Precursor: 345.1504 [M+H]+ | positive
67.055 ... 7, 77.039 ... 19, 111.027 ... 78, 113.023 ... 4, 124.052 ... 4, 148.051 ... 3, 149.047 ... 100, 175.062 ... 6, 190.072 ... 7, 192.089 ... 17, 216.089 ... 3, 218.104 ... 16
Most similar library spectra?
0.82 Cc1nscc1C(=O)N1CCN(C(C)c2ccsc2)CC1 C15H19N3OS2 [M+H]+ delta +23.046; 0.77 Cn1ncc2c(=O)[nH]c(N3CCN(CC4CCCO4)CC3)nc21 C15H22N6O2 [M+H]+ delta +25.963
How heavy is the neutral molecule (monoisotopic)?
344.1419
Possible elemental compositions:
C18H23F3OS (+2.8 ppm), C16H20N6OS (+3.5 ppm), C20H24O3S (-4.3 ppm), C10H25N4O7P (-8.6 ppm); 68 CHNOPSFCl formulas within 10 ppm
Based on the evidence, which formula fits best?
C16H20N6OS
Main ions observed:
192.089 C8H10N5O+, 149.047 C6H5N4O+, 111.027 C6H7S+
Write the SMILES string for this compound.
Cn1ncc2c(=O)[nH]c(N3CCN(CCc4cccs4)CC3)nc21
Which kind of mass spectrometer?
Bruker timsTOF Pro 2
Collision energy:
60 eV
CCS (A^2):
184.3
